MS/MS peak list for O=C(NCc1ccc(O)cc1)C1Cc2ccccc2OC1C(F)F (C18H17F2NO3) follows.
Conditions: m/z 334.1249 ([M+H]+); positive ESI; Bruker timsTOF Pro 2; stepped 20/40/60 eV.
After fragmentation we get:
77.0386 : 10 / 79.0539 : 2 / 107.0496 : 100 / 183.0616 : 8 / 211.0581 : 4 / 228.0833 : 3 / 240.0838 : 2
Collision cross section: 176.1
